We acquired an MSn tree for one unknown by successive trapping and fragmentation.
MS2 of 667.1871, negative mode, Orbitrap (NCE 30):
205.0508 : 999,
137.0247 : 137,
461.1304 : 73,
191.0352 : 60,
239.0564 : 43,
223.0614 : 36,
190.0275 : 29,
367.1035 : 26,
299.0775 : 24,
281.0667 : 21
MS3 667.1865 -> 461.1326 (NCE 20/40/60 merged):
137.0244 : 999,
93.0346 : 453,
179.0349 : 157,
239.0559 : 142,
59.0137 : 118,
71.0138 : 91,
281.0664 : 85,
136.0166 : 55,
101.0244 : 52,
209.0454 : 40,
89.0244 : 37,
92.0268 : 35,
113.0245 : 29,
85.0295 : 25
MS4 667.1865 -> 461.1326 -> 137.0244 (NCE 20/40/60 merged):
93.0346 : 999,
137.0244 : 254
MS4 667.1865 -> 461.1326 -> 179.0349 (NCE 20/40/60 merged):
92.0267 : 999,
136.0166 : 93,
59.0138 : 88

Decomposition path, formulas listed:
C30H35O17- -(C11H10O4)-> C19H25O13- -(C12H20O10)-> C7H5O3-
C30H35O17- -(C11H10O4)-> C19H25O13- -(C10H18O9)-> C9H7O4-
ADDUCT: [M-H]-
FORMULA: C30H36O17
CLASS: Cinnamic acids and derivatives
SMILES: COc1cc(C=CC(=O)OC2C(O)C(CO)OC2(CO)OC2OC(COC(=O)c3ccc(O)cc3)C(O)C(O)C2O)cc(OC)c1O
NAME: Tenuifoliside B
REPORTED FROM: Polygala tenuifolia, Polygala sibirica and 1 more
